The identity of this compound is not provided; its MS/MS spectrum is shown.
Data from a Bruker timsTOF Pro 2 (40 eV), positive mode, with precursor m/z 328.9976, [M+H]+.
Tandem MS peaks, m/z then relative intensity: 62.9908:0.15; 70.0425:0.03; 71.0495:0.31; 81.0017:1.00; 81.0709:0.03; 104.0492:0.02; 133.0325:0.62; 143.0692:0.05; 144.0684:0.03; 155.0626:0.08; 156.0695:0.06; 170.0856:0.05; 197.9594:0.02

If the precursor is [M+H]+, then M = 328.9976 - 1.0073 = 327.9903 Da.
Elemental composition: C12H13BrN2O2S, +6.7 ppm, RDBE 7.
MS2 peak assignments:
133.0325 C5H9O2S+, loss of C7H5BrN2
81.0017 CH5O2S+, loss of C11H9BrN2
62.9908 CH3OS+, loss of C11H11BrN2O
The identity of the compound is CS(=O)(=O)C1(CNc2ccc(Br)cc2C#N)CC1, formula C12H13BrN2O2S.
